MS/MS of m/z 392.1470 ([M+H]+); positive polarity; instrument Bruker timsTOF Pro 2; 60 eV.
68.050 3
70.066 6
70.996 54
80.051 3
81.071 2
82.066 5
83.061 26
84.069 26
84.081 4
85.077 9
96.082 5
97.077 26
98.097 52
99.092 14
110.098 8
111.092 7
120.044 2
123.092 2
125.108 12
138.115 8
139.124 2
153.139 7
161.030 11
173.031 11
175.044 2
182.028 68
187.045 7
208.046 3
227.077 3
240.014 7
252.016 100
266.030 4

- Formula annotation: C19H25N3O2S2
- Unsaturation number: 9
- Identify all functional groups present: sulfone; tertiary amine; benzene ring; piperazine; thiazole
- Write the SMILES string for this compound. CS(=O)(=O)c1ccc(-c2nc(CN3CCN(CC4CC4)CC3)cs2)cc1
